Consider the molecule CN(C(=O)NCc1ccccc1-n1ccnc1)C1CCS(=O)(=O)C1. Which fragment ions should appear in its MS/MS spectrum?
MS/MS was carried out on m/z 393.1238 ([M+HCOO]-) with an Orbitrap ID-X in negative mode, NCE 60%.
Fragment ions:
(44.9977, 0.31),(50.0031, 0.11) "C3N-",(63.9619, 0.06) "O2S-",(67.0296, 0.79) "C3H3N2-",(85.0402, 0.05) "C3H5N2O-",(92.0500, 0.09) "C6H6N-",(116.0499, 0.02) "C8H6N-",(143.0608, 1.00)
